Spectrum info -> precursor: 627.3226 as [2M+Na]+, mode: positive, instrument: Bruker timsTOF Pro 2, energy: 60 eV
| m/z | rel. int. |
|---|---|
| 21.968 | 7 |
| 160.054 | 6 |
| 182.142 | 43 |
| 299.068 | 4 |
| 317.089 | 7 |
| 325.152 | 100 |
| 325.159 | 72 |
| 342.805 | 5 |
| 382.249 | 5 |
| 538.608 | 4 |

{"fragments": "182.142 C10H18N2O+", "formula": "C14H26N2O3S", "rdbe": "3", "groups": "amide; sulfone; tertiary amine; piperazine", "smiles": "C1(CC(=O)N2CCN(C)CC2CC(C)C)CS(=O)(=O)C1", "name": "3-{2-[4-methyl-2-(2-methylpropyl)piperazin-1-yl]-2-oxoethyl}-1lambda6-thietane-1,1-dione"}
